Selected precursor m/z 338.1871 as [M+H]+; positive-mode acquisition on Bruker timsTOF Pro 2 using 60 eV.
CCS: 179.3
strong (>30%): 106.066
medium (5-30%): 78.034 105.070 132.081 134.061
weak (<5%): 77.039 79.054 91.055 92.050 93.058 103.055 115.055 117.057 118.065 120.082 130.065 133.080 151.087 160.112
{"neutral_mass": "337.1790", "candidate_formulas": "C20H23N3O2 (+2.4 ppm), C12H24F5N3O2 (+2.8 ppm), C14H25F2N3O4 (-4.4 ppm), C25H23N (-9.6 ppm); 30 CHNOPSFCl formulas within 10 ppm", "formula": "C20H23N3O2", "precursor_ion": "C20H24N3O2+", "fragments": "134.061 C8H8NO+, 106.066 C7H8N+, 78.034 C5H4N+", "diagnostic_ions": "91.055 = benzyl/tropylium, 77.039 = phenyl", "groups": "amide; lactam; benzene ring; pyridine", "smiles": "O=C1NCCCN(C(=O)CCc2ccccn2)C1Cc1ccccc1"}
